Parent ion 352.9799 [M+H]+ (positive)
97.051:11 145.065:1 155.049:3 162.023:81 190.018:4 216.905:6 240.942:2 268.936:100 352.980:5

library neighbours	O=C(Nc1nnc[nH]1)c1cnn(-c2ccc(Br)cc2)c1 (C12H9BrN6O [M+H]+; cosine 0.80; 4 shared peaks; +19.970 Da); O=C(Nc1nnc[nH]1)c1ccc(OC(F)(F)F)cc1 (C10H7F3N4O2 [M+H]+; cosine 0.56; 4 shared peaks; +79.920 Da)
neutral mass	351.9727
formula	C13H10BrClN4O
fragments	268.936 C11H7BrClO+, 162.023 C10H7Cl+, 97.051 C3H5N4+
smiles	Clc1cc(Br)ccc1-c1ccc(CNc2ncn[nH]2)o1
instrument	Orbitrap ID-X
collision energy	merged NCE 15/20/60
